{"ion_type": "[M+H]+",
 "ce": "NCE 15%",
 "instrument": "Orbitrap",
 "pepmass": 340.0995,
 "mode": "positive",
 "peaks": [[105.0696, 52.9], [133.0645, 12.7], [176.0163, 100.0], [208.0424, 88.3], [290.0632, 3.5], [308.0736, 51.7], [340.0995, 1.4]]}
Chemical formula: C19H17NO3S
SMILES: COC(=O)c1sc2ccccc2c1NC(=O)CCc1ccccc1
